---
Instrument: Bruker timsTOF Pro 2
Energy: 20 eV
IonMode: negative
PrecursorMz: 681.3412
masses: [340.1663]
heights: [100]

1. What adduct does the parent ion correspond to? [2M-H]-
2. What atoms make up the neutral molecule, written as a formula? C19H23N3O3
3. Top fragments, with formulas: 340.1663 C19H22N3O3-
